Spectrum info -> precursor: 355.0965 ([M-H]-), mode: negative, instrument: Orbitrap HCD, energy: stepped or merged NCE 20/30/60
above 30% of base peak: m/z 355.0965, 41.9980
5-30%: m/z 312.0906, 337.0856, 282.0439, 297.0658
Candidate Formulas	C9H18F5N4O3P (+0.3 ppm), C18H17ClN4O2 (-0.6 ppm), C15H20N2O6S (-1.2 ppm), C12H18F2N2O8 (+1.8 ppm), C15H23ClF2O3S (+3.7 ppm); 52 CHNOPSFCl formulas within 5 ppm
Formula	C18H17ClN4O2
Fragments	337.0856 C18H14ClN4O-, 312.0906 C17H15ClN3O-, 297.0658 C16H12ClN3O-, 41.9980 CNO-
Groups	amide, methoxy, benzene ring, pyridine, aryl chloride
Smiles	COc1cc2c(NC(C)c3ccccn3)c(C(N)=O)cnc2cc1Cl
